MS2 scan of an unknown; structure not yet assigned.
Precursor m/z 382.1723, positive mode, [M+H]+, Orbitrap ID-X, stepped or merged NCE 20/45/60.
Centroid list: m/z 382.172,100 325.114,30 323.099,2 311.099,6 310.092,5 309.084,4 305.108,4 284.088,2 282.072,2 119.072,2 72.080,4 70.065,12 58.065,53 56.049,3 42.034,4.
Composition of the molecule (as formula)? C22H21F2N3O. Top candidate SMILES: CN1CCN(c2ccc(-c3ccncc3-c3cc(F)c(O)c(F)c3)cc2)CC1.
